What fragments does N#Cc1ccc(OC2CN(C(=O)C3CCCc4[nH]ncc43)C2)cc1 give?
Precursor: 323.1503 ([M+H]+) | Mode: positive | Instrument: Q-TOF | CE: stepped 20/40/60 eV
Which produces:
77.039, int 4 C6H5+
94.066, int 13 C6H8N+
95.072, int 7 C6H9N+
121.077, int 85 C7H9N2+
323.151, int 100 C18H19N4O2+
